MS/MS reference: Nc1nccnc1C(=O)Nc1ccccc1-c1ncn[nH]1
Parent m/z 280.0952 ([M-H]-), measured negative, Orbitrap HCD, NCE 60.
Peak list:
220.0631:4 185.0459:14(C9H5N4O-) 159.0668:100(C8H7N4-) 144.0309:29 142.0404:4(C8H4N3-) 117.0452:84 94.0405:11(C4H4N3-) 67.0297:6 41.0141:11
